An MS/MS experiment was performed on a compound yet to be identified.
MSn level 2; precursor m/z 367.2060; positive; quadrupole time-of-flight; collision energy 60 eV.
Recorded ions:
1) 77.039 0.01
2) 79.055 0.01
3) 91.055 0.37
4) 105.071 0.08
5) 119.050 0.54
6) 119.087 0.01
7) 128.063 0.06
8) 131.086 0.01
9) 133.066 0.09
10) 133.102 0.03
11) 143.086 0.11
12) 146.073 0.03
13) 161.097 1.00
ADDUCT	[M+H]+
FORMULA	C19H30N2O3S
SMILES	CC1(C)Cc2cc(CNC3CCN(CCS(C)(=O)=O)CC3)ccc2O1
NAME	N-[(2,2-dimethyl-2,3-dihydro-1-benzofuran-5-yl)methyl]-1-(2-methanesulfonylethyl)piperidin-4-amine
